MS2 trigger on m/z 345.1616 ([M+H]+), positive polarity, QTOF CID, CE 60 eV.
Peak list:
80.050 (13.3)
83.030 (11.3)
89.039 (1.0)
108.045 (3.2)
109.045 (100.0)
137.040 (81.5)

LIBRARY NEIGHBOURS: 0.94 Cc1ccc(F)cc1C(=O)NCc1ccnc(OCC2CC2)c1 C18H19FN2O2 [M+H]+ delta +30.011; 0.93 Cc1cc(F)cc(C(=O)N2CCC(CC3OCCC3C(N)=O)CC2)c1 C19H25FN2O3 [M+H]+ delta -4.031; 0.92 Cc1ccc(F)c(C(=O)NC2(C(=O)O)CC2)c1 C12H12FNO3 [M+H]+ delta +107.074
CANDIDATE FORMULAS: C19H21FN2O3 (+2.0 ppm), C16H26Cl2N4 (+2.5 ppm), C14H21F5N2O2 (+5.8 ppm), C27H20 (-6.3 ppm); 64 CHNOPSFCl formulas within 10 ppm
FORMULA: C19H21FN2O3
FRAGMENTS: 137.040 C8H6FO+; 109.045 C7H6F+; 108.045 C6H6NO+
SMILES: Cc1ccc(C(=O)NCc2ccnc(OC3CCOCC3)c2)cc1F
NAME: 3-fluoro-4-methyl-N-{[2-(oxan-4-yloxy)pyridin-4-yl]methyl}benzamide
